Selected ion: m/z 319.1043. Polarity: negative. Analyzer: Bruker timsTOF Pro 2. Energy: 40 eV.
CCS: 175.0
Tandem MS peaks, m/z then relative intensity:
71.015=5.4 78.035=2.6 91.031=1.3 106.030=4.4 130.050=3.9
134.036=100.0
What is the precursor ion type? [M-H]-. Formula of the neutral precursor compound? C14H16N4O5. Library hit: 4-(3-{3-oxo-2H,3H-[1,2,4]triazolo[4,3-a]pyridin-2-yl}propanoyl)morpholine-3-carboxylic acid. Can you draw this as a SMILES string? O=C(O)C1COCCN1C(=O)CCn1nc2ccccn2c1=O.
